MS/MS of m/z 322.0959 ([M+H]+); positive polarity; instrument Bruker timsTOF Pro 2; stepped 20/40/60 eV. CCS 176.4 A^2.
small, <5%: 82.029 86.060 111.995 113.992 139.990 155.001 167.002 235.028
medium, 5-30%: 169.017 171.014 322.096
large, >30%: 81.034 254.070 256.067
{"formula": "C15H16ClN3O3", "smiles": "O=C(c1cnc(NCc2ccco2)c(Cl)c1)N1CCOCC1"}
